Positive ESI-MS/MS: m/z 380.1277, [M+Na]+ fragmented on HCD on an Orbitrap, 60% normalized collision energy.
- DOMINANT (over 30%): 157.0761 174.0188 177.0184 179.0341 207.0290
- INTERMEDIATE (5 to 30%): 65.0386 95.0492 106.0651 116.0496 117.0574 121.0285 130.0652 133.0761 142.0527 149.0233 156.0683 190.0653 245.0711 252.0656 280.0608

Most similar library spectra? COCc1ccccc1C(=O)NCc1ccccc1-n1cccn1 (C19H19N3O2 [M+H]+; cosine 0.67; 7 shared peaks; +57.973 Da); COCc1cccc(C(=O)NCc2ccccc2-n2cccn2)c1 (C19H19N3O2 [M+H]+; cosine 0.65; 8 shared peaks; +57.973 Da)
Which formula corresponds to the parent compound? C20H20FNO4
m/z 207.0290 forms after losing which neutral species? C9H14FO2
Rings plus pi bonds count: 11
Any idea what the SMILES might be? COc1cccc2c1OCC1(C(=O)O)CN(Cc3cccc(F)c3)CC21
